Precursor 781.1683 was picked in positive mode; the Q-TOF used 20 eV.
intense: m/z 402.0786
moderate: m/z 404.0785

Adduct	[2M+Na]+
Formula	C18H18FNO5S
